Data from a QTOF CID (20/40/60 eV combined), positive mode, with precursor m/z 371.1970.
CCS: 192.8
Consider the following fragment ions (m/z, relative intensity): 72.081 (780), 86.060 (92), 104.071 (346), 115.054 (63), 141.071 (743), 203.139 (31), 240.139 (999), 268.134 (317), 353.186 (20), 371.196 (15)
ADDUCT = [M+H]+
FORMULA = C21H26N2O4
SMILES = CC(CNC(=O)C(NC(=O)Cc1ccc2ccccc2c1)C(C)C)C(=O)O
